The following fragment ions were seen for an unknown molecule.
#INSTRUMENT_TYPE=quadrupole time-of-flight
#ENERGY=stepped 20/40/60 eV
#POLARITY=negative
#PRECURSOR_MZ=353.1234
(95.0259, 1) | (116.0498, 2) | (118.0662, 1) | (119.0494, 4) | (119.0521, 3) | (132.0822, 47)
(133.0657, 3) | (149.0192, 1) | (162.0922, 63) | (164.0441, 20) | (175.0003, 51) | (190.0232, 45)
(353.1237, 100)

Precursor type [M-H]-; M(neutral) = 353.1234 + 1.0073 = 354.1307 Da.
82 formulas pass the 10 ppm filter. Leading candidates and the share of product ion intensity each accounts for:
C16H17F3N4O2 +0.9 ppm, 100%
C14H22N6OS2 +2.9 ppm, 100%
C19H16F2N4O +4.1 ppm, 100%
Fragment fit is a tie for C16H17F3N4O2 and C14H22N6OS2. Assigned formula C16H17F3N4O2 (+0.9 ppm, RDBE 9).
Candidate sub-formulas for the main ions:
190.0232 C6H3F3N3O-, loss of C10H13NO
164.0441 C5H5F3N3-, loss of C11H11NO2
162.0922 C10H12NO-, loss of C6H4F3N3O
132.0822 C9H10N-, loss of C7H6F3N3O2
119.0494 C8H7O-, loss of C8H9F3N4O
ID: Cn1cc(NC(=O)N2CCOC(c3ccccc3)C2)c(C(F)(F)F)n1  FORMULA: C16H17F3N4O2
